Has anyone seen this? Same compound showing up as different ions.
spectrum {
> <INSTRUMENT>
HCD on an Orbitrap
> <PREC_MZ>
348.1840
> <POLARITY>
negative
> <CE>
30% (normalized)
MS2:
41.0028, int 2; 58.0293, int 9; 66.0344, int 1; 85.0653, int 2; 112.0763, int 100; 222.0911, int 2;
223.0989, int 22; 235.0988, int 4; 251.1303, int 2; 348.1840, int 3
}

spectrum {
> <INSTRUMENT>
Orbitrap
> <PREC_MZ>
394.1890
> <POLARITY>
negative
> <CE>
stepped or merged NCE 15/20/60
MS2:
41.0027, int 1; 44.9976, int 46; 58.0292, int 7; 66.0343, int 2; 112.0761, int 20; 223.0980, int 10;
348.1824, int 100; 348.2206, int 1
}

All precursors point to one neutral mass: 349.1913 from 348.1840 as [M-H]-; 349.1908 from 394.1890 as [M+HCOO]-.
FORMULA	C20H23N5O
FRAGMENTS	from the [M+HCOO]- precursor, 348.1824 C20H22N5O-; 223.0980 C13H11N4-; 112.0761 C6H10NO-; 58.0292 C2H4NO-
SMILES	Cc1ccc(-c2nc3cnccn3c2NCCC(=O)NCC2CC2)cc1
NAME	N-(CYCLOPROPYLMETHYL)-3-{[2-(4-METHYLPHENYL)IMIDAZO[1,2-A]PYRAZIN-3-YL]AMINO}PROPANAMIDE
